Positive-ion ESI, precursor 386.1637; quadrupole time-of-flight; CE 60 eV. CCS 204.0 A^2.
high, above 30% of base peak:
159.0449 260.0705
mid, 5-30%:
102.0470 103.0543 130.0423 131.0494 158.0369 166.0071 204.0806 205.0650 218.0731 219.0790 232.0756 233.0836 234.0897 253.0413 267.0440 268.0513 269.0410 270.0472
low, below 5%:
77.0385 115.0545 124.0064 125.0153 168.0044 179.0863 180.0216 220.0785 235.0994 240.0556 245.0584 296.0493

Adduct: [M+H]+
Fragments: 260.0705 C17H10NO2+; 159.0449 C10H7O2+; 131.0494 C9H7O+; 103.0543 C8H7+; 102.0470 C8H6+
Diagnostic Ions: 125.0153 = chlorobenzyl; 77.0385 = phenyl
Formula: C21H24ClN3O2
Smiles: CN(C)Cc1ccc(NC(=O)c2oc3ccccc3c2CN(C)C)cc1Cl
